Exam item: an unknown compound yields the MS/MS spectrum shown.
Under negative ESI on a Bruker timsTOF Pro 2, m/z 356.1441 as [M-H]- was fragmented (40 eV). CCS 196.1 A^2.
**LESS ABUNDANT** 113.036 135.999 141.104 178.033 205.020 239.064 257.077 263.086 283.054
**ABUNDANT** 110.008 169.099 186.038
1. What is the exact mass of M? 357.1511
2. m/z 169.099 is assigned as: C8H13N2O2-
3. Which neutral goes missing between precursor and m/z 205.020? C9H15N2
4. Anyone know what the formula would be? C19H23N3O2S
5. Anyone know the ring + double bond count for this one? 10
6. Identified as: N-tert-butyl-2-{[4-(pyridin-2-ylsulfanyl)phenyl]formamido}propanamide
7. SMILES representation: CC(NC(=O)c1ccc(Sc2ccccn2)cc1)C(=O)NC(C)(C)C
